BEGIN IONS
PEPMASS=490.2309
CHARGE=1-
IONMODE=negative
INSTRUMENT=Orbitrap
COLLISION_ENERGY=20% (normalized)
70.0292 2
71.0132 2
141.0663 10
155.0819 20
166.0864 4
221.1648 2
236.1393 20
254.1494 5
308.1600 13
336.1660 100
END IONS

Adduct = [M+HCOO]-
Neutral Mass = 445.2325
Candidate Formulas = C13H33FN9O5P (+0.2 ppm), C21H37FN3O2PS (-0.3 ppm), C22H31N5O5 (+0.4 ppm), C18H36FNO10 (+0.8 ppm), C16H37Cl2N7O3 (-1.8 ppm); 53 CHNOPSFCl formulas within 5 ppm
Formula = C22H31N5O5
Fragments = 236.1393 C12H18N3O2-, 155.0819 C7H11N2O2-, 141.0663 C6H9N2O2-
Groups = amide, ketone, carbamate, benzene ring
Smiles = CC(C)CC(NC(=O)OCc1ccccc1)C(=O)NC(C(=O)NCC(=O)C=[N+]=[N-])C(C)C
Name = Z-Lvg-chn2
